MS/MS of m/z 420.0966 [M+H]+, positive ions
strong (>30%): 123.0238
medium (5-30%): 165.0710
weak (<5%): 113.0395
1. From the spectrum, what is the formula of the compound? C21H23BrFNO2
2. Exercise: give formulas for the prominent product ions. 165.0710 C10H10FO+, 123.0238 C7H4FO+
3. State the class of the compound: Carbonyl compounds
4. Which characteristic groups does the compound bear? ketone, alcohol, tertiary amine, benzene ring, piperidine, aryl fluoride, aryl bromide
5. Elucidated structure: C1(O)(c2ccc(Br)cc2)CCN(CCCC(=O)c2ccc(F)cc2)CC1
6. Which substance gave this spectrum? bromperidol
7. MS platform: Orbitrap ID-X
8. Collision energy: NCE 60%
